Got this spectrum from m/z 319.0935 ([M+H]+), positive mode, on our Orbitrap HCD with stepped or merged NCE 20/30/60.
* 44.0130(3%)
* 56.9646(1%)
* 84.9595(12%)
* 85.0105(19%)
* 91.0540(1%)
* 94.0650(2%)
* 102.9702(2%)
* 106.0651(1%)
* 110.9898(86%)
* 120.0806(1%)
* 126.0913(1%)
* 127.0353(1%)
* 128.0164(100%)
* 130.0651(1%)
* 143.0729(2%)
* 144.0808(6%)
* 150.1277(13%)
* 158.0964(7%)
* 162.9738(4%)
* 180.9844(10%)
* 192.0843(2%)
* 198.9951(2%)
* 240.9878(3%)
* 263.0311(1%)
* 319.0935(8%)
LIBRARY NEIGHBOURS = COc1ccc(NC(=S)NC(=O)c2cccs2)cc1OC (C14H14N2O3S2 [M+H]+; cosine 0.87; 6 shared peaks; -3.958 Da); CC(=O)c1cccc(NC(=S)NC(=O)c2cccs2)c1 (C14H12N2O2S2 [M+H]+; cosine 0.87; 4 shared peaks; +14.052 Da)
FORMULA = C16H18N2OS2
FRAGMENTS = 150.1277 C10H16N+, 128.0164 C5H6NOS+, 110.9898 C5H3OS+, 85.0105 C4H5S+, 44.0130 CH2NO+
SMILES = CCC(C)c1ccccc1NC(=S)NC(=O)c1cccs1
